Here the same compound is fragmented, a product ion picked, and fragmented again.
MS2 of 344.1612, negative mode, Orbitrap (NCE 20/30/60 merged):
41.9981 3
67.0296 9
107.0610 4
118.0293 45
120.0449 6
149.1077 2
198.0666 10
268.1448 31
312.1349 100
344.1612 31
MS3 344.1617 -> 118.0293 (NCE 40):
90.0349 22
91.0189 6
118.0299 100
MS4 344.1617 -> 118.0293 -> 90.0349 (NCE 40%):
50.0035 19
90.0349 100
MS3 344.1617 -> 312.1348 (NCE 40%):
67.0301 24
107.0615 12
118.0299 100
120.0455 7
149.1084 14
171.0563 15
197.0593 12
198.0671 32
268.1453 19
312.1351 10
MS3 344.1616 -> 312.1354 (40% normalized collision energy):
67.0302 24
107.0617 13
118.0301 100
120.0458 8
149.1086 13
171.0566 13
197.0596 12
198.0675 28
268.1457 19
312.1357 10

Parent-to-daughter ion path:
C18H22N3O4- -(C11H18N2O3)-> C7H4NO- -(CO)-> C6H4N-
C18H22N3O4- -(CH4O)-> C17H18N3O3-
C18H22N3O4- -(CH4O)-> C17H18N3O3-
Give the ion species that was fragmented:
[M-H]-
Best-fit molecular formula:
C18H23N3O4
What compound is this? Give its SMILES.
CCC(CC)n1nccc1C(=O)NC(C(=O)OC)c1cccc(O)c1
